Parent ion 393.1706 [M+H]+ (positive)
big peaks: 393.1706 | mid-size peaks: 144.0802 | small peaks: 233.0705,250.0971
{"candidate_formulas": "C25H20N4O (-1.0 ppm), C13H28F3N4O2PS (+2.7 ppm), C14H30F2N2O4S2 (+4.6 ppm), C14H23ClF2N8O (-4.6 ppm); 57 CHNOPSFCl formulas within 5 ppm", "formula": "C25H20N4O", "fragments": "144.0802 C10H10N+", "groups": "amide; benzene ring; pyridine; indole", "smiles": "O=C(NCCc1c[nH]c2ccccc12)c1cc(-c2cccnc2)nc2ccccc12", "instrument": "Orbitrap ID-X", "collision_energy": "NCE 20%"}
